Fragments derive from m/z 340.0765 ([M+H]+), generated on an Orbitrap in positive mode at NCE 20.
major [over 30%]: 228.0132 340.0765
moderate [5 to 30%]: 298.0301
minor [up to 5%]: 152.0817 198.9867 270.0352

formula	C13H18BrN5O
precursor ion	C13H19BrN5O+
fragments	298.0301 C10H13BrN5O+, 228.0132 C8H11BrN3+, 198.9867 C7H8BrN2+, 152.0817 C7H10N3O+
smiles	CC(C)c1noc(CN2CC(Cn3cc(Br)cn3)C2)n1
